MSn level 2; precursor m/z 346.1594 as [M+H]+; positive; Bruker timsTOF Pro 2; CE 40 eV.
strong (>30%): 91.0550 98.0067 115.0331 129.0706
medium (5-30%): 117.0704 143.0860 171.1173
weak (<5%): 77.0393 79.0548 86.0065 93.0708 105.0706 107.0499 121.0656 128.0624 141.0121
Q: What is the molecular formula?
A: C18H23N3O2S
Q: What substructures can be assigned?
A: alcohol; urea; benzene ring; thiazole
Q: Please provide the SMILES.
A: O=C(NCc1nccs1)NC(c1ccccc1)C1(CO)CCCC1
